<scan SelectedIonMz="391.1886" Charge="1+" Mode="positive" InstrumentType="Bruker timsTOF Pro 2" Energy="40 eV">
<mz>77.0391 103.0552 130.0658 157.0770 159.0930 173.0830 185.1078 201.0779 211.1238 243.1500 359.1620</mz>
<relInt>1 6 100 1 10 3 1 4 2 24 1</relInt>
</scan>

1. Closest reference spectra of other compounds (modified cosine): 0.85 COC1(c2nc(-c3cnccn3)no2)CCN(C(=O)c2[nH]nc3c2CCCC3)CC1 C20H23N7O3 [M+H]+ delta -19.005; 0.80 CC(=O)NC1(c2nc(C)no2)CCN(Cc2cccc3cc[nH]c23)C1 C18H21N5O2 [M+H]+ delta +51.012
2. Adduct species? [M+H]+
3. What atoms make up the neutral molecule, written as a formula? C21H22N6O2
4. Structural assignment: COC1(c2nc(-c3cnccn3)no2)CCN(Cc2ccc(C#N)cc2C)CC1
